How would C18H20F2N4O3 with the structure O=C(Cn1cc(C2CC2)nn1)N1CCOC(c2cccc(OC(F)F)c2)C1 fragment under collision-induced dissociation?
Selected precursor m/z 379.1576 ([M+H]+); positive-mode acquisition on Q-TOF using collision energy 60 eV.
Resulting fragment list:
# M/Z,Relative,assignment
103.0551,92,
104.0520,47,
107.0499,63,
109.0463,67,
115.0552,80,
116.0528,59,
117.0652,74,
121.0658,72,
127.0554,34,C7H8FO+
129.0581,42,
130.0659,75,
143.0739,43,
144.0794,55,C10H10N+
157.0471,100,C8H7F2O+
198.1038,37,
212.0886,66,C11H12F2NO+
Ion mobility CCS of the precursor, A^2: 184.7
